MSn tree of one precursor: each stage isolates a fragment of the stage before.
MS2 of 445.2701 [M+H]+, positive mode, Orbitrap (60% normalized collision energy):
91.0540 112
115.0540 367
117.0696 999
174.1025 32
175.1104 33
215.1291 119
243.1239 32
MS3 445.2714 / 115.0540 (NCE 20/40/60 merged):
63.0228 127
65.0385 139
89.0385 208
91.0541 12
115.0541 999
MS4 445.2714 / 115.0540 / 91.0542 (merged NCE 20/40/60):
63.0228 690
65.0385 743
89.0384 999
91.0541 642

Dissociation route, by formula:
C26H33N6O+, minus C17H26N6O gives C9H7+, minus C2 gives C7H7+
Q: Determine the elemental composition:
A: C26H32N6O
Q: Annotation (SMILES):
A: Cc1cc(C)nc(-n2nc(C)c(CC(=O)N3CCN(CC=Cc4ccccc4)CC3)c2C)n1
